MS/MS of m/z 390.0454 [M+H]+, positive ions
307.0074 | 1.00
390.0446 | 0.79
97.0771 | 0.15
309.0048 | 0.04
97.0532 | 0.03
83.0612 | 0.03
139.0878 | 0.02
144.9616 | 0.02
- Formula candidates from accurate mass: C12H15Cl2F6NO2 (-0.7 ppm), C15H17Cl2N3O3S (+3.5 ppm), C16H18Cl2NO4P (+7.9 ppm); 196 CHNOPSFCl formulas within 10 ppm
- Which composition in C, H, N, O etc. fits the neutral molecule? C15H17Cl2N3O3S
- Fragment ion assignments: 307.0074 C11H13Cl2N2O2S+; 97.0771 C5H9N2+; 97.0532 C5H7NO+
- IHD? 8
- Molecule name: 1-(3,4-dichlorobenzenesulfonyl)-4-[(5-methyl-1,2-oxazol-3-yl)methyl]piperazine
- Resolved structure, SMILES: Cc1cc(CN2CCN(S(=O)(=O)c3ccc(Cl)c(Cl)c3)CC2)no1
- Which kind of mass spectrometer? Bruker timsTOF Pro 2
- CE: stepped 20/40/60 eV
- Collision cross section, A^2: 191.2
